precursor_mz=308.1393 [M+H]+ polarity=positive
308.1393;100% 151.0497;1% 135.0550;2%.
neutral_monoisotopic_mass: 307.1321. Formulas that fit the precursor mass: C18H17N3O2 (-0.2 ppm), C12H22ClF4NO (-1.9 ppm), C13H18ClN7 (+2.6 ppm), C13H20F3N3S (-3.2 ppm), C13H17F4N3O (+4.1 ppm); 17 CHNOPSFCl formulas within 5 ppm. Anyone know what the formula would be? C18H17N3O2. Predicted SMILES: Cn1ccc(-c2noc(C(c3ccccc3)C3CC3)n2)cc1=O. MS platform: Orbitrap ID-X. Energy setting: NCE 20.
